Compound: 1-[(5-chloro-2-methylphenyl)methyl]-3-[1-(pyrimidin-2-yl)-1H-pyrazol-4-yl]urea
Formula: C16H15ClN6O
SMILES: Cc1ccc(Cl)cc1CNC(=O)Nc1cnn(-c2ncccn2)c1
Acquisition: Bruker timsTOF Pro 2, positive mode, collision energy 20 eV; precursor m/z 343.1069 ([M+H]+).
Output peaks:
<Mz>121.0652 139.0316 162.0782 163.1125 188.0574 343.1074</Mz>
<int>5 7 4 17 99 100</int>
CCS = 184.1
